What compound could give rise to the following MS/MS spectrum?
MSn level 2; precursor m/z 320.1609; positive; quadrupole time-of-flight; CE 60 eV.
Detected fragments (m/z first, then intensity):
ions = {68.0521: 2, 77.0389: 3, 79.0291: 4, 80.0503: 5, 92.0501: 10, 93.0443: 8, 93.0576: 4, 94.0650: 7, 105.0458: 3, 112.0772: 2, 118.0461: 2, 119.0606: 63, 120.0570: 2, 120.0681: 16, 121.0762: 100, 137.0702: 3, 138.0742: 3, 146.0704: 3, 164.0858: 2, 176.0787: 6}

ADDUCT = [M+H]+
FORMULA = C16H21N3O4
SMILES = O=C(O)CCN(C(=O)c1ccnc(C2CC2)n1)C1CCOCC1
